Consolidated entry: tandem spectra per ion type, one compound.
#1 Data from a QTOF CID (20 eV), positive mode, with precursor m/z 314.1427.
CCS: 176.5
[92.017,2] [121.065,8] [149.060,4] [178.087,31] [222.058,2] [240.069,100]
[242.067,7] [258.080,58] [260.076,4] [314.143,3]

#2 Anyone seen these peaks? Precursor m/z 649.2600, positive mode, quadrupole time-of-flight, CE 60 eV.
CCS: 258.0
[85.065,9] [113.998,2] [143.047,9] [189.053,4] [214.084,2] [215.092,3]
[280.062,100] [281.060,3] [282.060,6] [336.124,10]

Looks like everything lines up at 313.1354 from 314.1427 as [M+H]+; 313.1354 from 649.2600 as [2M+Na]+ neutral.
Question: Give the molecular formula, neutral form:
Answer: C15H23NO4S
Question: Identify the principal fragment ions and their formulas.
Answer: from the [2M+Na]+ precursor, 336.124 C15H23NNaO4S+, 280.062 C11H15NNaO4S+, 143.047 C8H8NaO+
Question: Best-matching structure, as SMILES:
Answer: Cc1ccc(OCC(=O)NCCS(=O)(=O)C(C)(C)C)cc1
Question: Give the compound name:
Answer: 2-(4-methylphenoxy)-N-[2-(2-methylpropane-2-sulfonyl)ethyl]acetamide
